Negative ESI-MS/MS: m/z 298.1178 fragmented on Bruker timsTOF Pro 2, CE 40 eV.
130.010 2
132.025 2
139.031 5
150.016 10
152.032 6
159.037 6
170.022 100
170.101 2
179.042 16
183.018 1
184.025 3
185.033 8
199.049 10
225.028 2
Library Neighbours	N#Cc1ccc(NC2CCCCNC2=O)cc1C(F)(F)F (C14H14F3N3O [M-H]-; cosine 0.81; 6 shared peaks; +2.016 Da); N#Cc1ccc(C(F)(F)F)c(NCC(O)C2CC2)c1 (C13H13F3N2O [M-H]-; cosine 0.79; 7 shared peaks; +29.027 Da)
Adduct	[M-H]-
Formula	C14H16F3N3O
Groups	amide, aniline nitrogen, nitrile, benzene ring, trifluoromethyl
Smiles	CC(C)(C)NC(=O)CNc1ccc(C#N)c(C(F)(F)F)c1
